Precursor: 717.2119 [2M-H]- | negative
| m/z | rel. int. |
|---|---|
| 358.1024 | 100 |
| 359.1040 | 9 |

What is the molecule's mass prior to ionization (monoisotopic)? 359.1093. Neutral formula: C15H16F3N3O4. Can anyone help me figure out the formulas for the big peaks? 358.1024 C15H15F3N3O4-. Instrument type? Bruker timsTOF Pro 2. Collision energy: 20 eV. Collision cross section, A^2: 257.3.
